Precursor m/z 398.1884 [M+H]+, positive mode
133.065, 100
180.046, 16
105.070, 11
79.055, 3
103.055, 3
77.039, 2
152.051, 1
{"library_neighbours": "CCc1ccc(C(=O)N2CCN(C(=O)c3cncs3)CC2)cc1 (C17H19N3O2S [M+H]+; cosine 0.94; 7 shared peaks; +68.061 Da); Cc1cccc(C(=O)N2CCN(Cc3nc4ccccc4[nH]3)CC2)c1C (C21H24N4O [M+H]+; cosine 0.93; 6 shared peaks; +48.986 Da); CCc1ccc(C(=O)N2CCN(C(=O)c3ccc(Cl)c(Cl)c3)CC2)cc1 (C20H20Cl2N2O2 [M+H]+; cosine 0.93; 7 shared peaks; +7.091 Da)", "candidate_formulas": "C24H28ClNO2 (+0.7 ppm), C22H24FN3O3 (+2.4 ppm), C14H29ClFN7OS (-3.9 ppm), C17H33ClFN3S2 (+5.7 ppm), C19H34Cl2FNS (+9.6 ppm); 85 CHNOPSFCl formulas within 10 ppm", "formula": "C22H24FN3O3", "diagnostic_ions": "77.039 = phenyl", "smiles": "CCc1ccc(C(=O)N2CCN(C(=O)c3cc(NC(C)=O)ccc3F)CC2)cc1", "instrument": "Bruker timsTOF Pro 2", "collision_energy": "40 eV", "ccs": "187.8"}
